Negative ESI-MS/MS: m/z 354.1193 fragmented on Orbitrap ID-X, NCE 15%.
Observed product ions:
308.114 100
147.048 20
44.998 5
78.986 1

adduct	[M+HCOO]-
formula	C13H21F2NO3S
fragments	308.114 C13H20F2NO3S-, 147.048 C6H11O2S-
smiles	O=C(CS(=O)(=O)C1CCCC1)NC1CCC(F)(F)CC1
name	2-(cyclopentanesulfonyl)-N-(4,4-difluorocyclohexyl)acetamide
